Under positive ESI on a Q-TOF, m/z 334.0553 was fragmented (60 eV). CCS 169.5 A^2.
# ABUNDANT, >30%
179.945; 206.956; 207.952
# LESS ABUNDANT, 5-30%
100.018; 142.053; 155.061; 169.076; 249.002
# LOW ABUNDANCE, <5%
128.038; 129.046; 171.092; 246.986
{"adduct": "[M+H]+", "neutral_mass": "333.0477", "precursor_ion": "C15H17BrN3O+", "fragments": "249.002 C11H10BrN2+; 206.956 C8H4BrN2+; 179.945 C7H3BrN+; 169.076 C11H9N2+; 155.061 C10H7N2+", "formula": "C15H16BrN3O", "rdbe": "9", "groups": "amide; aniline nitrogen; nitrile; benzene ring; pyrrolidine; aryl bromide", "smiles": "N#Cc1ccc(N2CCCC2C(=O)NC2CC2)c(Br)c1", "name": "1-(2-bromo-4-cyanophenyl)-N-cyclopropylpyrrolidine-2-carboxamide"}
